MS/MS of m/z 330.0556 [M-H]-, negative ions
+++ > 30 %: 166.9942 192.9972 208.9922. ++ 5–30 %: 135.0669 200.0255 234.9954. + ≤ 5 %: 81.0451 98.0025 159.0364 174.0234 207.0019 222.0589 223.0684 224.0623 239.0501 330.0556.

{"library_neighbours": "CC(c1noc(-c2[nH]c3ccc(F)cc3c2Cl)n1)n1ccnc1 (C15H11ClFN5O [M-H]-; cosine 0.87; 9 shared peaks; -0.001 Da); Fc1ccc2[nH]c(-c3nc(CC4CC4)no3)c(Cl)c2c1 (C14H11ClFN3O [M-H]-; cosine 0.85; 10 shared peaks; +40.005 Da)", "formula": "C15H11ClFN5O", "fragments": "166.9942 C8H3ClFN-; 135.0669 C6H7N4-", "smiles": "Cn1nccc1Cc1noc(-c2[nH]c3ccc(F)cc3c2Cl)n1", "instrument": "Bruker timsTOF Pro 2", "collision_energy": "40 eV", "ccs": "174.3"}
